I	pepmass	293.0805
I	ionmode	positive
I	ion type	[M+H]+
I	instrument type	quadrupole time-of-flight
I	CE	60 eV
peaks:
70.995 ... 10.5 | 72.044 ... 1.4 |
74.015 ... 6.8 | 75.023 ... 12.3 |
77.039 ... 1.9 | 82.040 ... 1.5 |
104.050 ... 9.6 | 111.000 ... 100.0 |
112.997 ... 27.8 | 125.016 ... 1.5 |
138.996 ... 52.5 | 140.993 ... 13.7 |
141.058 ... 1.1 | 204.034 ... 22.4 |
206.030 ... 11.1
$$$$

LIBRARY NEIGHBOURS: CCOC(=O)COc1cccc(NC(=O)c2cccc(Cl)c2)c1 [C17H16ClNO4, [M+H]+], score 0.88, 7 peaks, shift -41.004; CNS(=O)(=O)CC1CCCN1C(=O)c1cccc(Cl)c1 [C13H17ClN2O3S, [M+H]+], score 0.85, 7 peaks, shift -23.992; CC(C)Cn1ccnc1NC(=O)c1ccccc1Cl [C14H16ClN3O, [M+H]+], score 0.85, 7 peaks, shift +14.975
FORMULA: C13H13ClN4O2
SMILES: c1(C(=O)Nc2ccn(CCC(N)=O)n2)cccc(Cl)c1
NAME: N-[1-(2-carbamoylethyl)-1H-pyrazol-3-yl]-3-chlorobenzamide
